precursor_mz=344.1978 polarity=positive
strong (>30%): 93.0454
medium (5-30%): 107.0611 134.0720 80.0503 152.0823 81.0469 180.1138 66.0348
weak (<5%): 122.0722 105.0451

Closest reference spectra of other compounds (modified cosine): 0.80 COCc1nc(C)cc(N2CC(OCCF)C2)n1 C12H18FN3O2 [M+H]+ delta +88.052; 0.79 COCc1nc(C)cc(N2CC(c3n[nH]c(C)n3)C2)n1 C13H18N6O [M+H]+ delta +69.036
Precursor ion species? [M+H]+
So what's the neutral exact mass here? 343.1896
Formula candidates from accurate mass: C10H27FN7O3P (+2.4 ppm), C19H25N3O3 (+2.7 ppm), C12H30N3O6P (+9.6 ppm); 40 CHNOPSFCl formulas within 10 ppm
Chemical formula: C19H25N3O3
Groups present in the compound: furan, pyrimidine
Write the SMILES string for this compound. n1c(N2CC3(CCOCC3)C2c2ccco2)cc(C)nc1COCC
Instrument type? Bruker timsTOF Pro 2
Collision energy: 60 eV
CCS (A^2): 187.4
